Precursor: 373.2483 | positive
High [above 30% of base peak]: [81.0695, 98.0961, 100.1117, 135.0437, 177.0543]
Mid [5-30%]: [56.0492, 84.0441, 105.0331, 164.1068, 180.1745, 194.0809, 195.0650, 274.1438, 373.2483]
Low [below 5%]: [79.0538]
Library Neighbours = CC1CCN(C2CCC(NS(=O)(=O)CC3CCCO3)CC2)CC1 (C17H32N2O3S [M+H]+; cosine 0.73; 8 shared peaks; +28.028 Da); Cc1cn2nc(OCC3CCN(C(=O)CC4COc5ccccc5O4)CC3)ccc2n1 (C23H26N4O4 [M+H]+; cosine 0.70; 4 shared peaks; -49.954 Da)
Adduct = [M+H]+
Formula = C22H32N2O3
Precursor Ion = C22H33N2O3+
Smiles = CC1CCN(C2CCC(NC(=O)CC3COc4ccccc4O3)CC2)CC1
Instrument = Orbitrap ID-X
Collision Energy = 45% (normalized)
